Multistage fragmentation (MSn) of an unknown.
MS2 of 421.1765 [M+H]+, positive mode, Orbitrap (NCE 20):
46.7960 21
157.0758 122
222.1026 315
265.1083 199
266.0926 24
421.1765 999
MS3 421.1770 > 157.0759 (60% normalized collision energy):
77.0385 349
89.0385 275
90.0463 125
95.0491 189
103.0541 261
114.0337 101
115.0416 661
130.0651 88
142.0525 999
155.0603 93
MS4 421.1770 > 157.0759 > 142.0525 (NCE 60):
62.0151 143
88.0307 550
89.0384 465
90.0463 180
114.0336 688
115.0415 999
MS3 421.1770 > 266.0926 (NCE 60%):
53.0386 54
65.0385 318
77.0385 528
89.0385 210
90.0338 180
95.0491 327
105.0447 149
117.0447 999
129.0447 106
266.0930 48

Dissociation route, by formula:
C25H21N6O+ -(C15H12N4O)-> C10H9N2+ -(CH3)-> C9H6N2+
C25H21N6O+ -(C12H11)-> C13H10N6O+
- What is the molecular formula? C25H20N6O
- Molecular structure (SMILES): Cn1cc(C=NNC(=O)c2nc(-c3ccccc3)n(-c3ccccc3)n2)c2ccccc21
